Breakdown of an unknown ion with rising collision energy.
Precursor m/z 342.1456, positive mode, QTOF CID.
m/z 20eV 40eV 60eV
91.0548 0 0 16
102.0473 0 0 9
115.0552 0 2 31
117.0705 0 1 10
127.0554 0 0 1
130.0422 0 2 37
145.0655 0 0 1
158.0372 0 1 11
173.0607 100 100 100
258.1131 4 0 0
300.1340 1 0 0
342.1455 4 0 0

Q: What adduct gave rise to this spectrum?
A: [M+H]+
Q: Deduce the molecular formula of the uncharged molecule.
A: C18H19N3O4
Q: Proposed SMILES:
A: CCc1ccc2occ(C(=O)N3CCOCC3c3noc(C)n3)c2c1
